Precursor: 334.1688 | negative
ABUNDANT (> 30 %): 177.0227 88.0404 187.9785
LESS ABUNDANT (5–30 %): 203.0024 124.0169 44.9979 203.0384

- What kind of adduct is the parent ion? [M-H]-
- Monoisotopic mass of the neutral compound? 335.1764
- Possible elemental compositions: C18H26ClN3O (-1.1 ppm), C16H30FNOS2 (+2.4 ppm), C13H26ClF4N3 (+2.8 ppm), C11H22F5N5O (+4.8 ppm), C15H26FNO6 (+5.0 ppm); 15 CHNOPSFCl formulas within 5 ppm
- Deduce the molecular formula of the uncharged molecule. C18H26ClN3O
- Assign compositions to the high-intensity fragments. 203.0384 C11H8ClN2-; 177.0227 C9H6ClN2-
- Single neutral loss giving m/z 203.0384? C7H17NO
- Compound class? Quinolines and derivatives / Aminoquinolines and derivatives
- Canonical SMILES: CCN(CCO)CCCC(C)Nc1ccnc2cc(Cl)ccc12
- Substance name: Hydroxychloroquine
- Which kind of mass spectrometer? Orbitrap ID-X
- Collision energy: NCE 45%
